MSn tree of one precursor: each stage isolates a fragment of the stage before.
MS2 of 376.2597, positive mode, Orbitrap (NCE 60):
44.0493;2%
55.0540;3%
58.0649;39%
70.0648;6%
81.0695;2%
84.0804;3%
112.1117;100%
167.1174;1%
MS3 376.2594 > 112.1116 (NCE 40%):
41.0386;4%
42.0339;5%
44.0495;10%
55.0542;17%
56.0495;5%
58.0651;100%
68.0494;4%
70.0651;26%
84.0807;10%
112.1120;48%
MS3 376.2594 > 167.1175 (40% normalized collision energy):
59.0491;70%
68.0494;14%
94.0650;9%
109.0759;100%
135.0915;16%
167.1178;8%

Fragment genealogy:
C21H34N3O3+ -(C14H20N2O3)-> C7H14N+
C21H34N3O3+ -(C12H19NO2)-> C9H15N2O+
Note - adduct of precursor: [M+H]+
Provide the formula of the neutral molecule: C21H33N3O3
What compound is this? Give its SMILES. COc1ccc(OC)c(CC(=O)N2CCN(CC3CCCCN3C)CC2)c1
